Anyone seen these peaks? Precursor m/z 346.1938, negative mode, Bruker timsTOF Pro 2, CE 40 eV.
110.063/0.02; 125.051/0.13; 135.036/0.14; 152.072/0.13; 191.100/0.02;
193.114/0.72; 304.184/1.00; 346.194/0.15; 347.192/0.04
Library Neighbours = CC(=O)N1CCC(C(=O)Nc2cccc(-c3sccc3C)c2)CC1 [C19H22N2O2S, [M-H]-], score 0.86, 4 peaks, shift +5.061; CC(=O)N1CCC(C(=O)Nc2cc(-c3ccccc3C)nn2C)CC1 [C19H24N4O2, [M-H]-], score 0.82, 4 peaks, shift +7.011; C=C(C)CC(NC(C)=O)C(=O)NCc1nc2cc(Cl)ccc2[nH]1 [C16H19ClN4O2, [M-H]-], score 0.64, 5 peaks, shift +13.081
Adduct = [M-H]-
Formula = C19H26FN3O2
Smiles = CC(=O)N1CCC(C(=O)Nc2cc(F)ccc2N2CCCCC2)CC1
Name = 1-acetyl-N-[5-fluoro-2-(piperidin-1-yl)phenyl]piperidine-4-carboxamide
